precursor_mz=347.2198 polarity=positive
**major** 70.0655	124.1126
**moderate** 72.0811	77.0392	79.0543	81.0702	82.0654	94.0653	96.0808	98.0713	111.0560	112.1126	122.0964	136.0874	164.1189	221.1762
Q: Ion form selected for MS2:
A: [M+H]+
Q: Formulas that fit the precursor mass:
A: C9H28ClFN10O (+1.5 ppm), C17H26N6O2 (+2.3 ppm), C15H31N4O3P (-2.5 ppm), C15H25F3N6 (+9.4 ppm); 28 CHNOPSFCl formulas within 10 ppm
Q: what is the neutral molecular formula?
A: C17H26N6O2
Q: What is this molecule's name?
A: 2-{3-[(3,5-dimethyl-1H-1,2,4-triazol-1-yl)methyl]piperidin-1-yl}-N-(5-methyl-1,2-oxazol-3-yl)propanamide
Q: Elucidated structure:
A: Cc1nc(C)n(CC2CCCN(C(C)C(=O)Nc3cc(C)on3)C2)n1
Q: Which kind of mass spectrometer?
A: Bruker timsTOF Pro 2
Q: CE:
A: 60 eV
Q: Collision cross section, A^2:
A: 181.8
